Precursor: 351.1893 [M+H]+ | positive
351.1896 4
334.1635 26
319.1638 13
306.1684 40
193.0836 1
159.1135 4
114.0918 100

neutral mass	350.1817
formula	C16H25F3N2O3
fragments	334.1635 C16H23F3NO3+; 319.1638 C15H22F3N2O2+; 306.1684 C15H23F3NO2+; 159.1135 C7H15N2O2+; 114.0918 C6H12NO+
groups	amide; methoxy; pyrrolidine; trifluoromethyl
smiles	COCC1(C(N)=O)CCCN1C(=O)CC1CCC(C(F)(F)F)CC1
instrument	Bruker timsTOF Pro 2
collision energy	20 eV
ccs	180.0
